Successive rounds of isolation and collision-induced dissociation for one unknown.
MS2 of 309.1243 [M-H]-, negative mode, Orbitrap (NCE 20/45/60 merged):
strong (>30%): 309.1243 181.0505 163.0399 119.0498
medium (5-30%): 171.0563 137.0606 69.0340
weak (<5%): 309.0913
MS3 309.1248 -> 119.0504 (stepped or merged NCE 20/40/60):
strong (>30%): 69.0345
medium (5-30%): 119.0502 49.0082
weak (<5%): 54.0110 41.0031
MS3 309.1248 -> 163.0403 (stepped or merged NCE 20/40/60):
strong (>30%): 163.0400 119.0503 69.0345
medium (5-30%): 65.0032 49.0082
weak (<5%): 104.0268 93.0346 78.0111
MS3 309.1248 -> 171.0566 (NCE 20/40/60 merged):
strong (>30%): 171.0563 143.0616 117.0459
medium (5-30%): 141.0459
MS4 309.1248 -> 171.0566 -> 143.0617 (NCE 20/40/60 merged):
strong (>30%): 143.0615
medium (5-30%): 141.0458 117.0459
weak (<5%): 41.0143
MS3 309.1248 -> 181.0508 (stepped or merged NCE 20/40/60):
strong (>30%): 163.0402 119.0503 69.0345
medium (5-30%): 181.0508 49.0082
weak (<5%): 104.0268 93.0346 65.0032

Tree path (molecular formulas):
C18H17N2O3- -(C10H10N2O2)-> C8H7O-
C18H17N2O3- -(C9H10N2)-> C9H7O3-
C18H17N2O3- -(C8H10O2)-> C10H7N2O- -(CO)-> C9H7N2-
1. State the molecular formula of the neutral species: C18H18N2O3
2. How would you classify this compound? Organic oxygen compounds / Organooxygen compounds
3. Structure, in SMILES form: CCc1cc(C(=O)Cc2nc3ccccc3n2C)c(O)cc1O
